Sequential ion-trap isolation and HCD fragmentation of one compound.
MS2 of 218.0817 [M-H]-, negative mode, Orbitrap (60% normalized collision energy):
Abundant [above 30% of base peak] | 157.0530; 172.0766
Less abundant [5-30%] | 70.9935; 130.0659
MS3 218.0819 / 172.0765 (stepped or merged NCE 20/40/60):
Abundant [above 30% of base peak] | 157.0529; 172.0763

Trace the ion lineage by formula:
C12H12NO3-, minus CH2O2 gives C11H10NO-
Q: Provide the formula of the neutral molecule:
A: C12H13NO3
Q: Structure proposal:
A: c1cccc2c1C(C)(C(=O)O)CC(=O)N2C
